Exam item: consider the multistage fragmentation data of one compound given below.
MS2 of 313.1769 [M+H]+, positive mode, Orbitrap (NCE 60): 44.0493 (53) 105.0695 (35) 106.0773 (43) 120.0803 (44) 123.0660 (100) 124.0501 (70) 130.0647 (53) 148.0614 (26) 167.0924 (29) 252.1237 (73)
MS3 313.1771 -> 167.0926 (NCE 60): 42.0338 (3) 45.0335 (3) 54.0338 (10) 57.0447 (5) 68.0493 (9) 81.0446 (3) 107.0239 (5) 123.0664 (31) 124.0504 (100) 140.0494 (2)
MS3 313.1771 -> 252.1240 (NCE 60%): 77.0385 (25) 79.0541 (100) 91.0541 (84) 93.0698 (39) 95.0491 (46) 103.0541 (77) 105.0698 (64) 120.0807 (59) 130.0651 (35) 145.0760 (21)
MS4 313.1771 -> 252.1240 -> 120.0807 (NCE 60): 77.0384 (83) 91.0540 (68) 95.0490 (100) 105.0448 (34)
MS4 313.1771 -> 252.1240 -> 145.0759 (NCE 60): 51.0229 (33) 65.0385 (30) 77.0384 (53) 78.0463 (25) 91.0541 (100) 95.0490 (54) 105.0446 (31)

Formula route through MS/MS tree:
C16H21N6O+ -(C2H7NO)-> C14H14N5+ -(C6H4N4)-> C8H10N+
Formula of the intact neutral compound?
C16H20N6O
Suggested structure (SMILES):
Cc1cc(C)cc(Nc2nc(NCCO)c3cnn(C)c3n2)c1
Compound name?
2-((6-((3,5-dimethylphenyl)amino)-1-methyl-1H-pyrazolo[3,4-d]pyrimidin-4-yl)amino)ethanol
